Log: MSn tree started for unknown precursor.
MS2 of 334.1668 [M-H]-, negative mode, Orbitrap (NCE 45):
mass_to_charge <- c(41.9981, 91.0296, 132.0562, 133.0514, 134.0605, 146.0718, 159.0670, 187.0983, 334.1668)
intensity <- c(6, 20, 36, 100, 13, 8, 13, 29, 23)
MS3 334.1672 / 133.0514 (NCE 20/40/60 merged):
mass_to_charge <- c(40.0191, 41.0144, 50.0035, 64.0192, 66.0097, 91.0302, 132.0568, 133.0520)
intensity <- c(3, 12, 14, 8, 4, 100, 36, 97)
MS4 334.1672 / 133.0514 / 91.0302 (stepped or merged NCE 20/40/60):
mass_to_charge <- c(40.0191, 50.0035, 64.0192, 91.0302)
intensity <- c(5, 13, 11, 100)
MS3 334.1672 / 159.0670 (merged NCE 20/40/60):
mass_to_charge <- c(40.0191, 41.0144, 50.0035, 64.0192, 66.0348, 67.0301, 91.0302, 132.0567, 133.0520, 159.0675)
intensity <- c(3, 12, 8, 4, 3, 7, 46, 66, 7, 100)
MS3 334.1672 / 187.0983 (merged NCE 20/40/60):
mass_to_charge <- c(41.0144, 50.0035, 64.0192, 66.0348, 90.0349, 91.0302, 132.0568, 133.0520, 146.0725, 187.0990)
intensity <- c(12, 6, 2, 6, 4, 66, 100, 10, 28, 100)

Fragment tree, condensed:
C19H20N5O-, minus C13H15NO gives C6H5N4-, minus CH2N2 gives C5H3N2-
C19H20N5O-, minus C11H13NO gives C8H7N4-
C19H20N5O-, minus C9H9NO gives C10H11N4-
Question: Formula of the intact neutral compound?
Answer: C19H21N5O
Question: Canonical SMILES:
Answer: c1cc(C(=O)N2CCC(Nc3ncnn4cccc34)CC2)ccc1C
Question: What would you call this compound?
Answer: 1-(4-methylbenzoyl)-N-{pyrrolo[2,1-f][1,2,4]triazin-4-yl}piperidin-4-amine
